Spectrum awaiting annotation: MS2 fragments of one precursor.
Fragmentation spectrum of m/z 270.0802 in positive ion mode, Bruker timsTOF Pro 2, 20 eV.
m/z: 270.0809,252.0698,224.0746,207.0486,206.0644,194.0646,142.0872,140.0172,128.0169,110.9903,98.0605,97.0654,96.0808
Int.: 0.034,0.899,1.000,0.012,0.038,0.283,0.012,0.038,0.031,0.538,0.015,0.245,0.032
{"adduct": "[M+H]+", "neutral_mass": "269.0722", "precursor_ion": "C12H16NO4S+", "fragments": "252.0698 C12H14NO3S+, 224.0746 C11H14NO2S+, 206.0644 C11H12NOS+, 194.0646 C10H12NOS+, 140.0172 C6H6NOS+, 110.9903 C5H3OS+, 97.0654 C6H9O+, 96.0808 C6H10N+", "neutral_losses": "H2O (water) to 252.0698; CH2O2 (formic acid (or H2O + CO)) to 224.0746", "formula": "C12H15NO4S", "rdbe": "6", "groups": "carboxylic acid; amide; thiophene", "smiles": "O=C(NCC1(C(=O)O)CCOCC1)c1ccsc1"}
